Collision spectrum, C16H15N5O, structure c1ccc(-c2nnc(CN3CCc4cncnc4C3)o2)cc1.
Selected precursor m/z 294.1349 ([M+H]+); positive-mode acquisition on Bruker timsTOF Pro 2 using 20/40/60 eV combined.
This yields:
{"mz_array": [77.0400,93.0456,107.0617,119.0594,119.0878,120.0549,120.0588,121.0737,131.0632,134.0734,135.0785,148.0879],
 "intensity_array": [0.114,0.062,0.056,0.130,0.067,0.154,0.107,0.091,0.069,0.138,0.375,1.000]}
